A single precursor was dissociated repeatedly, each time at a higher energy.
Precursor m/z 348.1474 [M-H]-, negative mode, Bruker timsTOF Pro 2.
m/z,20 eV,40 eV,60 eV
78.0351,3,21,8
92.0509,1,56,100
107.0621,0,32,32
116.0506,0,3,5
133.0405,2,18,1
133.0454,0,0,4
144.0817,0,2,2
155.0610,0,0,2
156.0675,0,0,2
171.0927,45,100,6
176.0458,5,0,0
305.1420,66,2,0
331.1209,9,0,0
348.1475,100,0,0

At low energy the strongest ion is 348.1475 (C19H18N5O2-), but at high energy 92.0509 (C6H6N-) outgrows it.
Q: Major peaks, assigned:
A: 305.1420 C18H17N4O-; 171.0927 C11H11N2-; 133.0405 C7H5N2O-; 107.0621 C6H7N2-; 92.0509 C6H6N-; 78.0351 C5H4N-
Q: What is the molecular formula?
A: C19H19N5O2
Q: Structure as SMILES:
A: CCc1c(C(=O)Nc2cccc(NC(N)=O)c2)cnn1-c1ccccc1
